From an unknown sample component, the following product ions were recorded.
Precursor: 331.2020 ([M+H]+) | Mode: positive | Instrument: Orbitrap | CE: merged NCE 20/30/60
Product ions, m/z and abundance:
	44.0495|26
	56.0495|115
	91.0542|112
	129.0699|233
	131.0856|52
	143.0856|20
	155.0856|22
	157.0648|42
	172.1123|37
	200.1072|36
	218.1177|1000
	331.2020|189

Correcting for [M+H]+, the parent compound comes out at 331.2020 - 1.0073 = 330.1947 Da.
Got 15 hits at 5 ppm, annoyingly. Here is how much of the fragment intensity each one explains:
C10H28FN6O3P +0.8 ppm, 77%
C19H26N2O3 +1.2 ppm, 100%
C9H24F2N8O3 +2.4 ppm, 91%
C14H27ClN6O +3.7 ppm, 74%
Selected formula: C19H26N2O3 (error +1.2 ppm, RDBE 8).
Explaining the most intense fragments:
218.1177 C13H16NO2+, loss of C6H11NO
200.1072 C13H14NO+, loss of C6H13NO2
172.1123 C12H14N+, loss of C7H13NO3
157.0648 C11H9O+, loss of C8H18N2O2
131.0856 C10H11+, loss of C9H16N2O3
129.0699 C10H9+, loss of C9H18N2O3
91.0542 C7H7+, loss of C12H20N2O3; benzyl/tropylium
56.0495 C3H6N+, loss of C16H21NO3
Substructure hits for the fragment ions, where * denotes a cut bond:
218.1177 *C(C)N1CC(C(=O)O)C(c2ccccc2)C1
172.1123 *C1CN(C(*)C)CC1c1ccccc1
91.0542 *C(*)c1ccccc1
Everything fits rac-(3R,4S)-1-[1-(cyclopentylcarbamoyl)ethyl]-4-phenylpyrrolidine-3-carboxylic acid, C19H26N2O3, SMILES CC(C(=O)NC1CCCC1)N1CC(C(=O)O)C(c2ccccc2)C1.
